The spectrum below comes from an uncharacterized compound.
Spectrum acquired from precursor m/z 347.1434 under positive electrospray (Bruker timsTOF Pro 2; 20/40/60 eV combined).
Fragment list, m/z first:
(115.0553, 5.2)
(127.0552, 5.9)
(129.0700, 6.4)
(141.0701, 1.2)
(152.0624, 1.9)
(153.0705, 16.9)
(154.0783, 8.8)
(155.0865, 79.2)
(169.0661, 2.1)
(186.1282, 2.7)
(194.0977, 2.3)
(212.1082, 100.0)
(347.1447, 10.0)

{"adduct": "[M+H]+", "formula": "C18H22N2O3S", "smiles": "CN(CCc1cccc2ccccc12)C(=O)NC1CCS(=O)(=O)C1"}
